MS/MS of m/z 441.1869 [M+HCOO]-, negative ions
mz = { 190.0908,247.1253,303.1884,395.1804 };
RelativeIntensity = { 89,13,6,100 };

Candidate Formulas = C20H29FN2O3S (+1.0 ppm), C14H30FN6O2PS (+3.6 ppm), C15H32N4O4S2 (+5.6 ppm), C17H31ClF2N4S (-9.9 ppm); 93 CHNOPSFCl formulas within 10 ppm
Formula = C20H29FN2O3S
Fragments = 395.1804 C20H28FN2O3S-, 247.1253 C14H16FN2O-, 190.0908 C8H16NO2S-
Smiles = c1c(C(NC(=O)N2CCS(=O)(=O)C(CC)(CC)C2)C2CC2)ccc(F)c1C
Instrument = Bruker timsTOF Pro 2
Collision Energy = 20 eV
Ccs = 287.2
